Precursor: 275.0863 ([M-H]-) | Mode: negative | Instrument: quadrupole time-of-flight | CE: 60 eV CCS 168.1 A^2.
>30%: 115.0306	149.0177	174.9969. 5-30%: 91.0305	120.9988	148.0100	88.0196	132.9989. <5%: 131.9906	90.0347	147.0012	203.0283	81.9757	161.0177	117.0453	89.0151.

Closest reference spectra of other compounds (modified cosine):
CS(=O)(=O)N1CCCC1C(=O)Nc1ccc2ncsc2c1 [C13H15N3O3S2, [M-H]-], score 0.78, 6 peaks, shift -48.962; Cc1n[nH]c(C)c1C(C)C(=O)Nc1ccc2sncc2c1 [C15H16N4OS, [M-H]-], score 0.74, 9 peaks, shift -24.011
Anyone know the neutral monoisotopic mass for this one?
276.0932
Possible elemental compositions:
C14H13F5 (-0.6 ppm), C14H16N2O2S (+1.2 ppm), C7H13FN8OS (+6.8 ppm), C6H15ClF2N6O2 (+8.2 ppm), C16H14F2O2 (-9.5 ppm); 36 CHNOPSFCl formulas within 10 ppm
Candidate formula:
C14H16N2O2S
Major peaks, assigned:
174.9969 C8H3N2OS-; 149.0177 C7H5N2S-; 148.0100 C7H4N2S-
Any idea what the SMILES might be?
O=C(Nc1ccc2ncsc2c1)C1CCC(O)CC1
